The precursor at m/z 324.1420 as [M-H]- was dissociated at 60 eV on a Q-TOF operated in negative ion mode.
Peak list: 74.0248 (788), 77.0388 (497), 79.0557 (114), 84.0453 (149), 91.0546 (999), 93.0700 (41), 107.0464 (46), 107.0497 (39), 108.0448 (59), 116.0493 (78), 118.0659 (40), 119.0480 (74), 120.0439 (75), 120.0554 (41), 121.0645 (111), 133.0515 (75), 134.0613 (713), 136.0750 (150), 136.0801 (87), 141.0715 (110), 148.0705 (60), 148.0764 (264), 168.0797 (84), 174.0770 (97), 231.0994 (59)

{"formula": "C17H21F2NO3", "smiles": "O=C(O)CN(CCc1ccccc1)C(=O)C1CCC(F)(F)CC1"}
